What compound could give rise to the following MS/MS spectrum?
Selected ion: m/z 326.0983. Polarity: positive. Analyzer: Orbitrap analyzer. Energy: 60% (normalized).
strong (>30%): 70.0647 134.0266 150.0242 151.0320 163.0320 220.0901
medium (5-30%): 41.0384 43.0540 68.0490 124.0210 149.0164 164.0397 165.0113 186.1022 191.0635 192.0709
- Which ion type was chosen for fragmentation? [M+H]+
- Major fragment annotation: 163.0320 C8H7N2S+, 151.0320 C7H7N2S+, 150.0242 C7H6N2S+, 134.0266 C4H8NO2S+, 70.0647 C4H8N+
- How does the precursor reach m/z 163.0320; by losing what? C6H13NO2S
- Are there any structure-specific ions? 70.0647 = pyrrolinium (proline/pyrrolidine immonium)
- Based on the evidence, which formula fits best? C14H19N3O2S2
- Rings/DBs: 7
- Annotation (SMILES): CCCn1nccc1-c1csc(S(=O)(=O)N2CCCC2)c1
- Name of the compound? 1-PROPYL-5-[5-(PYRROLIDINE-1-SULFONYL)THIOPHEN-3-YL]-1H-PYRAZOLE
